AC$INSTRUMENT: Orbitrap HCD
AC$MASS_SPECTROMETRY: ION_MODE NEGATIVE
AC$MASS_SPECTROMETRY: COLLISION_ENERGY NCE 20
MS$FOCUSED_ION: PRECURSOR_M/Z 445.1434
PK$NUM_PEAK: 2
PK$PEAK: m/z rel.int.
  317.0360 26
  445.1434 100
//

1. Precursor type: [M-H]-
2. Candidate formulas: C25H31ClOS2 (+0.4 ppm), C22H24ClFN4O3 (-3.2 ppm), C16H31ClN2O8S (+3.8 ppm), C19H24F6O5 (-4.7 ppm); 130 CHNOPSFCl formulas within 5 ppm
3. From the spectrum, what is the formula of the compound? C22H24ClFN4O3
4. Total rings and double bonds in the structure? 12
5. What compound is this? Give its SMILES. COc1cc2ncnc(Nc3ccc(F)c(Cl)c3)c2cc1OCCCN1CCOCC1
6. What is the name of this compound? Gefitinib
